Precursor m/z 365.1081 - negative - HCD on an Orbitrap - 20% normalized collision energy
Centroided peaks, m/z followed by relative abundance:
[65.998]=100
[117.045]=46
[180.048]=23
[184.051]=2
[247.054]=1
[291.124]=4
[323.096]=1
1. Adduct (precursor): [M-H]-
2. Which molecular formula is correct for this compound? C19H18N4O2S
3. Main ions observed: 180.048 C9H10NOS-
4. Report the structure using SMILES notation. Cc1ccc(NC(=O)CSc2nc(=O)cc(N)n2-c2ccccc2)cc1
5. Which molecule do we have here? 2-[(6-amino-4-oxo-1-phenyl-1,4-dihydro-2-pyrimidinyl)thio]-N-(4-methylphenyl)acetamide
